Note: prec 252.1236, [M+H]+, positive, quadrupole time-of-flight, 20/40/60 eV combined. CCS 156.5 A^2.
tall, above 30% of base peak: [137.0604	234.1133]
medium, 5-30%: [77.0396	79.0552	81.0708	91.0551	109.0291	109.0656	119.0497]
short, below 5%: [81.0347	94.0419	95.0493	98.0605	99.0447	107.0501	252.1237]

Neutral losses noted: H2O (water) to 234.1133. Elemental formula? C13H17NO4. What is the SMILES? CC(C)c1ccoc1C(=O)NC1CC(C(=O)O)C1. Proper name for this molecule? (1s,3s)-3-[3-(propan-2-yl)furan-2-amido]cyclobutane-1-carboxylic acid.
